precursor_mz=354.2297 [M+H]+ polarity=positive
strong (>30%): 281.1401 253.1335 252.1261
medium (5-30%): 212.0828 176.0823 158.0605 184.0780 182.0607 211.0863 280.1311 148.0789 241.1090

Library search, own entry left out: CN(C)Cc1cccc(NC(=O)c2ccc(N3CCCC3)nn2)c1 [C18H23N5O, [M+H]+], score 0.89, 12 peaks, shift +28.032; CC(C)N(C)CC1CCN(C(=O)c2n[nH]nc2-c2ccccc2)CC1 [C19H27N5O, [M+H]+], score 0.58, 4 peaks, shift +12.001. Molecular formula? C20H27N5O. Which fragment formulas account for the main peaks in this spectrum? 281.1401 C16H17N4O+, 252.1261 C14H14N5+, 212.0828 C12H10N3O+. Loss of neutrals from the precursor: C4H11N (diethylamine) to 281.1401. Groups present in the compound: amide, tertiary amine, benzene ring, pyrrolidine. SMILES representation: N1(c2ccc(C(=O)Nc3cccc(CN(CC)CC)c3)nn2)CCCC1. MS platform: Bruker timsTOF Pro 2. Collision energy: 40 eV. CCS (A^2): 198.4.
